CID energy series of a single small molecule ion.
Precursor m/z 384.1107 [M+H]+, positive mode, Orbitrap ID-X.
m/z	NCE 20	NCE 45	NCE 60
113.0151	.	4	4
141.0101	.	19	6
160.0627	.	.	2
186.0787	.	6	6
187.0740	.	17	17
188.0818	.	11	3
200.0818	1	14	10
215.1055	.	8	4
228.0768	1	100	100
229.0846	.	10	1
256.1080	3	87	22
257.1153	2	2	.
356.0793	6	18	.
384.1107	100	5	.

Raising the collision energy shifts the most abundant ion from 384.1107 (C20H19ClN3O3+) to 228.0768 (C12H10N3O2+).
1. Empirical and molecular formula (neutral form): C20H18ClN3O3
2. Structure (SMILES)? CCOc1ccc(-c2cccc(NC(=O)COc3ccc(Cl)cc3)c2)nn1
